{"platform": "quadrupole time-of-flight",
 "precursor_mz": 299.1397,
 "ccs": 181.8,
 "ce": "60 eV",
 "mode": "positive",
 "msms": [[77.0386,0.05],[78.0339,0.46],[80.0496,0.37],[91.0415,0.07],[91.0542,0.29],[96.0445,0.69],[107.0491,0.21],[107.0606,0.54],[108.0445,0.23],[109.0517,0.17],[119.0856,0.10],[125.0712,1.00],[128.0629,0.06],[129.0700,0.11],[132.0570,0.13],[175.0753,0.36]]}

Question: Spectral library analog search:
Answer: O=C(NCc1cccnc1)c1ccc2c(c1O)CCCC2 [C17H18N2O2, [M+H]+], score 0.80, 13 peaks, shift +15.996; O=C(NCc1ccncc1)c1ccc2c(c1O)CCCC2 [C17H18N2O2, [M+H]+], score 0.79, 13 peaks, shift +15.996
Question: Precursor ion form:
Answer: [M+H]+
Question: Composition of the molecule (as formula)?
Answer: C17H18N2O3
Question: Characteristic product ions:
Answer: 91.0542 = benzyl/tropylium
Question: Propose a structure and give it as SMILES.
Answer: O=C(NCc1ccc(O)nc1)c1ccc2c(c1O)CCCC2
